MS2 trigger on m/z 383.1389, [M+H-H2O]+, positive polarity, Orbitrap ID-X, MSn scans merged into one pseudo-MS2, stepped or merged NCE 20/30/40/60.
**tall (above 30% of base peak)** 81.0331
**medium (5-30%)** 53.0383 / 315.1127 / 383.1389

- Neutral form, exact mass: 400.1423
- Write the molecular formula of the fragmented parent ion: C24H19N2O3+
- Anyone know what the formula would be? C24H20N2O4
- Give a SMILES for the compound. c1ccc(C(=O)NCc2ccco2)c(NC(=O)COc2ccc3ccccc3c2)c1
